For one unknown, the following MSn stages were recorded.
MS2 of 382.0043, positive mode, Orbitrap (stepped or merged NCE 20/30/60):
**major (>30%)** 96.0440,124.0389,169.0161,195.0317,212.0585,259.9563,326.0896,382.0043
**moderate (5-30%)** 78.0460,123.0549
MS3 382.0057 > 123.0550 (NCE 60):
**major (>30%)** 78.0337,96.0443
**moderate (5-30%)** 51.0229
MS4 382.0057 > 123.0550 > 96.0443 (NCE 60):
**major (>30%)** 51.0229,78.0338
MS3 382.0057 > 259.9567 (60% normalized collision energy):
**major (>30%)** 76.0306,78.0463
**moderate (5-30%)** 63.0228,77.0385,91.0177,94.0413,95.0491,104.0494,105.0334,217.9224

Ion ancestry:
C14H13IN3O2+ -(C8H6INO)-> C6H7N2O+ -(CHN)-> C5H6NO+
C14H13IN3O2+ -(C6H6N2O)-> C8H7INO+
adduct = [M+H]+
formula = C14H12IN3O2
smiles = COc1ccc(C=NNC(=O)c2ccccn2)cc1I
